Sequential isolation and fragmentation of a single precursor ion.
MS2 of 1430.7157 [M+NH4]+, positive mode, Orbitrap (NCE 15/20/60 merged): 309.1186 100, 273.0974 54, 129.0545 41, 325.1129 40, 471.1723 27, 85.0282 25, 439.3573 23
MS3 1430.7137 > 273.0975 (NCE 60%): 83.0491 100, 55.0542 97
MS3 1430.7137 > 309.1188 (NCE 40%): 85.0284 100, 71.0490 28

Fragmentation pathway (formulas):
C66H112NO32+ -(C54H95NO25)-> C12H17O7+
C66H112NO32+ -(C54H91NO23)-> C12H21O9+
formula	C66H108O32
class	Lipids and lipid-like molecules > Prenol lipids > Terpene glycosides
smiles	OCC1OC(OCC2OC(OC(=O)C34CCC(C)(C)CC3C3=CCC5C6(C)CCC(OC7OC(CO)C(O)C(OC8OC(CO)C(O)C(O)C8O)C7O)C(C)(C)C6CCC5(C)C3(C)CC4)C(O)C(O)C2O)C(O)C(O)C1OC1OC(C)C(OC2OC(CO)C(O)C(O)C2O)C(O)C1O
